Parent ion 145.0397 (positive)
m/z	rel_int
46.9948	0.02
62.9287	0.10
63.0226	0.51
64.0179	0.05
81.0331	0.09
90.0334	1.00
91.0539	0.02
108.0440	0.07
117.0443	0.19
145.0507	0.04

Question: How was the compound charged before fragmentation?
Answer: [M+H-H2O]+
Question: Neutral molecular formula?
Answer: C8H6N2O2
Question: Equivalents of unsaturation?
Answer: 7
Question: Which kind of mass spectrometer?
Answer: Orbitrap ID-X
Question: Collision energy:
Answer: 60% (normalized)
